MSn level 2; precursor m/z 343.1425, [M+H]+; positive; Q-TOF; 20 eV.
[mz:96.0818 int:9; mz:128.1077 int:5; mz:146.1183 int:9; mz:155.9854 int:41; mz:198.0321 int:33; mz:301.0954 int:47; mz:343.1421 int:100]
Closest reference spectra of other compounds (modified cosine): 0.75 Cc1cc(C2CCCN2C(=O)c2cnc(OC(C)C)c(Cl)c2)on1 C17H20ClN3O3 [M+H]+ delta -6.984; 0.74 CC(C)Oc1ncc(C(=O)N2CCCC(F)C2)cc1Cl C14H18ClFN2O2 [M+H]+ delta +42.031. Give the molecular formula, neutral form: C16H23ClN2O4. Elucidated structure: C(=O)(c1cnc(OC(C)C)c(Cl)c1)N1CCC(CO)(COC)C1.
